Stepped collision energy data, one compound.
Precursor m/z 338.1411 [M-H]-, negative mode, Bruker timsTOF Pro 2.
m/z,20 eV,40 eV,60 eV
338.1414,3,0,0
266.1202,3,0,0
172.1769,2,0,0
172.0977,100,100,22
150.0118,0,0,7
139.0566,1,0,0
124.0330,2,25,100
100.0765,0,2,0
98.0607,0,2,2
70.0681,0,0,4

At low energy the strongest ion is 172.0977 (C8H14NO3-), but at high energy 124.0330 (C7H5FO-) outgrows it.
Determine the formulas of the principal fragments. 172.0977 C8H14NO3-, 124.0330 C7H5FO-. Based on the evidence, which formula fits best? C17H22FNO5. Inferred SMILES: COc1ccc(CC(=O)N(CCC(=O)O)CC2CCCO2)cc1F.
